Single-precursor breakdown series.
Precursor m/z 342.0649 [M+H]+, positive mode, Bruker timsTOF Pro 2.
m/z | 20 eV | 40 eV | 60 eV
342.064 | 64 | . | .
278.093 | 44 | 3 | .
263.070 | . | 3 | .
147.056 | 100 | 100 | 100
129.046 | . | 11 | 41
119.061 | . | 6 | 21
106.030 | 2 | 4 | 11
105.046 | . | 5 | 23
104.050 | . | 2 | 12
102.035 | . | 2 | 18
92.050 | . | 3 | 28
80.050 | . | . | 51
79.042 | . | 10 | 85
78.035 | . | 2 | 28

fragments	278.093 C16H12N3O2+; 147.056 C8H7N2O+; 129.046 C8H5N2+; 119.061 C7H7N2+; 106.030 C6H4NO+; 104.050 C7H6N+; 102.035 C7H4N+; 80.050 C5H6N+
formula	C17H12ClN3O3
smiles	O=C(Nc1cc(Cl)cc2c1OCC2)c1cc(-c2cccnc2)on1
